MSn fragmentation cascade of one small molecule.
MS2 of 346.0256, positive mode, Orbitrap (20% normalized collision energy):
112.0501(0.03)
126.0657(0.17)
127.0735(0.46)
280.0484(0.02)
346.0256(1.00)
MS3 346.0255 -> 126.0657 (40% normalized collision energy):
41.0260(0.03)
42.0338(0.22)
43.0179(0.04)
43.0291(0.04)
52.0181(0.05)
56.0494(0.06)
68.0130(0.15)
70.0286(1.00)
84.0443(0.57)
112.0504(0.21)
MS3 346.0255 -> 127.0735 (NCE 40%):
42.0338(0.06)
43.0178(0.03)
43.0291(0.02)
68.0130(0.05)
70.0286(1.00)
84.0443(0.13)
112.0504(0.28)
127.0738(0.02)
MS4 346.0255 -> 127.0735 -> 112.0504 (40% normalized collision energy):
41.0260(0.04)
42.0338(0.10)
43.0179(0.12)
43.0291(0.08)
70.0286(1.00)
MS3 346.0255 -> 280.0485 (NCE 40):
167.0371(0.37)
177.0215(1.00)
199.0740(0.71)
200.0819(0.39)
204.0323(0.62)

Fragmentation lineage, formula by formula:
C12H13ClN3O5S+ -(C7H5ClO4S)-> C5H8N3O+
C12H13ClN3O5S+ -(C7H4ClO4S)-> C5H9N3O+ -(CH3)-> C4H6N3O+
adduct: [M+H]+
formula: C12H12ClN3O5S
smiles: n1c(NS(=O)(=O)c2ccc(C(=O)O)c(Cl)c2)cc(OC)n1C
name: 2-chloro-4-[(5-methoxy-1-methyl-1H-pyrazol-3-yl)sulfamoyl]benzoic acid
